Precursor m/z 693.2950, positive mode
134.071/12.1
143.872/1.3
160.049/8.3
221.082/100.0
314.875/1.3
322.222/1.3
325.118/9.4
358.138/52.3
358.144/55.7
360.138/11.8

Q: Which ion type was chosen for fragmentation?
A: [2M+Na]+
Q: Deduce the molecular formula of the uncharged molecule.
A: C16H22ClN5O
Q: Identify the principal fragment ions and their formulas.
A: 221.082 C13H9N4+; 160.049 C6H7N3NaO+
Q: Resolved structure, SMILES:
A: CN(C)CC(NC(=O)NCc1ccnn1C)c1ccc(Cl)cc1
Q: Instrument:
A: Bruker timsTOF Pro 2
Q: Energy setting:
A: 20/40/60 eV combined
Q: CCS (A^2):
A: 256.3
